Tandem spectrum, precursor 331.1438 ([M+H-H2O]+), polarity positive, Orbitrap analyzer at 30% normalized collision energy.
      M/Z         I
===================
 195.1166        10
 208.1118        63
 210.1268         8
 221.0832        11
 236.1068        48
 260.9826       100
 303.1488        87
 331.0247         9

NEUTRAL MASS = 348.1474
FORMULA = C21H20N2O3
FRAGMENTS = 303.1488 C20H19N2O+; 236.1068 C16H14NO+; 221.0832 C15H11NO+; 208.1118 C15H14N+; 195.1166 C15H15+
